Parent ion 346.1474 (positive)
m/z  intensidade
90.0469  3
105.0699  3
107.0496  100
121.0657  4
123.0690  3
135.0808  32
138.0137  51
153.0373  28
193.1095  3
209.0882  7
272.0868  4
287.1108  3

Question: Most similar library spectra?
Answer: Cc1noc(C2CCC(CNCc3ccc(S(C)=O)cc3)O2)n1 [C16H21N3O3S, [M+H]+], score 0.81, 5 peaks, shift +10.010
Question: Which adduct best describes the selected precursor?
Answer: [M+H]+
Question: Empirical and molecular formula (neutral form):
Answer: C19H23NO3S
Question: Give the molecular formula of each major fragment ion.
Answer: 153.0373 C8H9OS+; 138.0137 C7H6OS+; 135.0808 C9H11O+
Question: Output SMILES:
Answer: CN(Cc1ccc(S(C)=O)cc1)C(=O)C(C)(C)c1ccc(O)cc1
Question: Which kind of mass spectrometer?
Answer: Bruker timsTOF Pro 2
Question: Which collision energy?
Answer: 40 eV
Question: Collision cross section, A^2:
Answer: 178.3
